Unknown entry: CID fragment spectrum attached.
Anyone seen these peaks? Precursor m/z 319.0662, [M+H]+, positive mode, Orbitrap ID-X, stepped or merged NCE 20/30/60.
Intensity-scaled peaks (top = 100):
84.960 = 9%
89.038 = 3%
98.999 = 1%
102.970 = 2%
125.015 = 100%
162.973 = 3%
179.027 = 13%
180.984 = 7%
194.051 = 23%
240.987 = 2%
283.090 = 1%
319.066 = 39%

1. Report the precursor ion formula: C16H16ClN2OS+
2. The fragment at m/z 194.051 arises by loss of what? C7H6Cl
3. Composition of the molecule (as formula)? C16H15ClN2OS
4. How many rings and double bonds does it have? 10
5. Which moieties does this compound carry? methoxy, thioether, benzene ring, imidazole, aryl chloride
6. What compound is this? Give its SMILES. COc1ccc2c(c1)nc(SCc1ccc(Cl)cc1)n2C
7. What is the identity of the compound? 2-[(4-chlorophenyl)methylthio]-5-methoxy-1-methylbenzimidazole
